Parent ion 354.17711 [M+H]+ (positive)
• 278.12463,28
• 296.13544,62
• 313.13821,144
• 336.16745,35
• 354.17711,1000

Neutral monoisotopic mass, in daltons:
353.1699
Which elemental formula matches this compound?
C15H23N5O5
Fragment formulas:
336.16745 C15H22N5O4+; 313.13821 C12H19N5O5+; 296.13544 C12H18N5O4+
Proposed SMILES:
C=CCOCC(O)Cn1c(NCC(C)O)nc2c1c(=O)[nH]c(=O)n2C
MS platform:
Orbitrap ID-X
CE:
NCE 20
